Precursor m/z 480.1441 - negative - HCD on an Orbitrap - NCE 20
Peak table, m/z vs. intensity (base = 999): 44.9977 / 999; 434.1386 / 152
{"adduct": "[M+HCOO]-", "neutral_losses": "CH2O2 (formic acid from the adduct) to 434.1386", "formula": "C23H22ClN5O2", "smiles": "C1C(C(=O)NCc2ccco2)CCCN1c1nccn2nc(-c3ccccc3Cl)cc12", "name": "1-[2-(2-CHLOROPHENYL)PYRAZOLO[1,5-A]PYRAZIN-4-YL]-N-[(FURAN-2-YL)METHYL]PIPERIDINE-3-CARBOXAMIDE"}
